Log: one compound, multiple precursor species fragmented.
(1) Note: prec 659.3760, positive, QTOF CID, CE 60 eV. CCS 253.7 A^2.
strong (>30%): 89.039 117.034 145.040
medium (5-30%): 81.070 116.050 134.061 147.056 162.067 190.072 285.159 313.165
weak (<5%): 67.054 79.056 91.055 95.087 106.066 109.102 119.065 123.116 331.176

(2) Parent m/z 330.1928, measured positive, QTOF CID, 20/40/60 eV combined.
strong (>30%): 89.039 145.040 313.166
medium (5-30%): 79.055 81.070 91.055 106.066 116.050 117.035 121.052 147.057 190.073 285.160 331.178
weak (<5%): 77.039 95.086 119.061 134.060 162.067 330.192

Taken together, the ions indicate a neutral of 329.1844 from 659.3760 as [2M+H]+, 329.1855 from 330.1928 as [M+H]+.
Chemical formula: C17H23N5O2. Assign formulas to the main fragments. from the [M+H]+ precursor, 313.166 C17H21N4O2+; 190.073 C8H8N5O+; 121.052 C5H5N4+; 89.039 C7H5+; 81.070 C6H9+. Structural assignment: NC(=O)c1ccc(-c2nnn(CCCCC3CCOCC3)n2)cc1.
